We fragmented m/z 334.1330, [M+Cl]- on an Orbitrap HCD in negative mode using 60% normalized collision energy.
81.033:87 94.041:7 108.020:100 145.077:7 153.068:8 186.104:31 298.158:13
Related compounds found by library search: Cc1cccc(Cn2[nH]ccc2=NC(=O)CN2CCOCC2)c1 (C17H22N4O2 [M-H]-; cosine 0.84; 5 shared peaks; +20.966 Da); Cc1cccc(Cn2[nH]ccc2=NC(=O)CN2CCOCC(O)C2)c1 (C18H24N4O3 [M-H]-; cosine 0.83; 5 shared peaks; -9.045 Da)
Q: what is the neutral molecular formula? C17H21N3O2
Which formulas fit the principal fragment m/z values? 186.104 C11H12N3-, 108.020 C4H2N3O-, 94.041 C4H4N3-, 81.033 C3H3N3-
Which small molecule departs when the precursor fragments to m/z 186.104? C6H9ClO2
Molecular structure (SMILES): Cc1cccc(Cn2nccc2NC(=O)C2CCOCC2)c1
